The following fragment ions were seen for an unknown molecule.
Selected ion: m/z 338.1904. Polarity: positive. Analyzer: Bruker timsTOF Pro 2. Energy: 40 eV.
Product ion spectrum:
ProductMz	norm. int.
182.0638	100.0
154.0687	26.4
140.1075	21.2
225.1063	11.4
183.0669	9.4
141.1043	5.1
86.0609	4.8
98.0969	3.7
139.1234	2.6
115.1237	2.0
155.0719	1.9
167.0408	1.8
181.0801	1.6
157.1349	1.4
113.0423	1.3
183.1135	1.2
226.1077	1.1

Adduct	[M+H]+
Formula	C17H27N3O2S
Name	1-(4-acetyl-2,2-dimethylpiperazin-1-yl)-2-[5-methyl-4-(propan-2-yl)-1,3-thiazol-2-yl]ethan-1-one
Smiles	CC(=O)N1CCN(C(=O)Cc2nc(C(C)C)c(C)s2)C(C)(C)C1
